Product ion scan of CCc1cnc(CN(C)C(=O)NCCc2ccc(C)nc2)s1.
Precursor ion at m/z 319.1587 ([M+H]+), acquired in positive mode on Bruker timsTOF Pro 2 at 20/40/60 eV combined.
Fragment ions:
s [above 30% of base peak]	126.038 [C6H8NS+] 157.081 [C7H13N2S+] 114.038 [C5H8NS+]
m [5-30%]	163.088 [C9H11N2O+] 99.027 319.159 [C16H23N4OS+] 107.074 [C7H9N+]
w [below 5%]	120.082 [C8H10N+]
CCS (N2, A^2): 169.2
